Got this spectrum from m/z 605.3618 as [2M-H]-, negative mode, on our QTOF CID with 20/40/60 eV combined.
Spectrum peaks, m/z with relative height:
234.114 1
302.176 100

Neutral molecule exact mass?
303.1834
Formula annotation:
C18H25NO3
Which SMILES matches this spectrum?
O=C(O)C1CCCCN1Cc1cccc(OC2CCCC2)c1
